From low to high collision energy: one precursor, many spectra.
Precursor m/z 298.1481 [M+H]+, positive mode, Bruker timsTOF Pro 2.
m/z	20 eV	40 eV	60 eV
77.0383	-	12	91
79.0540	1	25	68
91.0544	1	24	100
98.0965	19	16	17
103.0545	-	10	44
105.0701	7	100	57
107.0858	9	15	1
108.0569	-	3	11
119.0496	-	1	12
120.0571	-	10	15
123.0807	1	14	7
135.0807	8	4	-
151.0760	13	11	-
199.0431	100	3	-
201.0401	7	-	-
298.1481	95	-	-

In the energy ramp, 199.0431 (C9H11O3S+) starts as the base peak and 91.0544 (C7H7+) ends as it.
Fragments	199.0431 C9H11O3S+; 123.0807 C8H11O+; 120.0571 C8H8O+; 119.0496 C8H7O+; 107.0858 C8H11+; 105.0701 C8H9+; 103.0545 C8H7+; 98.0965 C6H12N+
Formula	C15H23NO3S
Smiles	COc1cc(C)c(C)cc1S(=O)(=O)N1CCC(C)CC1
